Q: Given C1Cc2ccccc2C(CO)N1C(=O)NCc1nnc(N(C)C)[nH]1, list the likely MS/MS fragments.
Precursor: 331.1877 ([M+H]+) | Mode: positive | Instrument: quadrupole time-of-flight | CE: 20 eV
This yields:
125.083 ... 174 [C5H9N4+] / 142.109 ... 134 [C5H12N5+] / 146.097 ... 103 [C10H12N+] / 164.107 ... 1000 [C10H14NO+] / 168.089 ... 672 [C6H10N5O+] / 186.099 ... 32 / 190.087 ... 73 [C11H12NO2+] / 313.178 ... 139 [C16H21N6O+] / 331.188 ... 219 [C16H23N6O2+]
Ion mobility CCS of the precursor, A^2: 181.8
